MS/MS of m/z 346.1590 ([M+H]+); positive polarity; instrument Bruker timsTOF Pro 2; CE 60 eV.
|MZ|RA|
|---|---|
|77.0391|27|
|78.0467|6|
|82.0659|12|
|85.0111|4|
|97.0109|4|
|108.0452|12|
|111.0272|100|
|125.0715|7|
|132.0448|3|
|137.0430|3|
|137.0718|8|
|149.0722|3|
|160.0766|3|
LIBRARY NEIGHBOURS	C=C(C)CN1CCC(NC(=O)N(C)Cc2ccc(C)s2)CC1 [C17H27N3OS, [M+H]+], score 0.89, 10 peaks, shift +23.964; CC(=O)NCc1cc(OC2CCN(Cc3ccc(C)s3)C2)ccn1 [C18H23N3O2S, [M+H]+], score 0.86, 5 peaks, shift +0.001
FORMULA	C18H23N3O2S
FRAGMENTS	137.0718 C7H9N2O+, 111.0272 C6H7S+, 108.0452 C6H6NO+, 82.0659 C5H8N+, 77.0391 C6H5+
RDBE	9
SMILES	CC(=O)NCc1cc(OC2CCN(CCc3cccs3)C2)ccn1
